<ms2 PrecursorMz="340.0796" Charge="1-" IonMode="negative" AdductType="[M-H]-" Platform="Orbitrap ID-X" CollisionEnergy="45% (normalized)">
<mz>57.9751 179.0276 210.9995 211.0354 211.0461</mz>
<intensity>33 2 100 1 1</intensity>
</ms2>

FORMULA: C14H19N3O3S2
SMILES: Cc1sc2nc(SCCCC(=O)NCCO)[nH]c(=O)c2c1C
